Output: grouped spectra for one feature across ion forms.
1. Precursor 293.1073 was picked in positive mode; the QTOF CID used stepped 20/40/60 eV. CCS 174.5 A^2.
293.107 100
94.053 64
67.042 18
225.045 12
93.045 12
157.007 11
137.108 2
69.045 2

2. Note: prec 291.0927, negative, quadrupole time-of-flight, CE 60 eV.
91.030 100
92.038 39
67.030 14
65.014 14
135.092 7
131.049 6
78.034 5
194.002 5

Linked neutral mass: 292.1000 from 293.1073 as [M+H]+; 292.1000 from 291.0927 as [M-H]-
{"formula": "C13H16N4O2S", "fragments": "from the [M+H]+ precursor, 225.045 C8H9N4O2S+; 157.007 C5H5N2O2S+; 94.053 C5H6N2+; 93.045 C5H5N2+", "smiles": "O=S(=O)(Nc1cccnc1)c1cnn(C2CCCC2)c1"}
